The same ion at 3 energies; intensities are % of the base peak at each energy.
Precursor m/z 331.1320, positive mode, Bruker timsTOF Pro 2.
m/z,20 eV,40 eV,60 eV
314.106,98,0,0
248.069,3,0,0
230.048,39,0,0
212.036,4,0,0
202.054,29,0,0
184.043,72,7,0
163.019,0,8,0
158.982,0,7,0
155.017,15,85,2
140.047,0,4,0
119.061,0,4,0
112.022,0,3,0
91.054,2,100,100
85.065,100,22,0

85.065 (C5H9O+) is most intense at low collision energy but is overtaken by 91.054 (C7H7+) at high collision energy.
Which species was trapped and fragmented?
[M+NH4]+
Major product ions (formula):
314.106 C14H20NO5S+, 230.048 C9H12NO4S+, 202.054 C8H12NO3S+, 184.043 C8H10NO2S+, 155.017 C7H7O2S+, 91.054 C7H7+, 85.065 C5H9O+
Give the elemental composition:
C14H19NO5S
Identify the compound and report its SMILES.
Cc1ccc(S(=O)(=O)NCC(=O)OCC2CCOC2)cc1
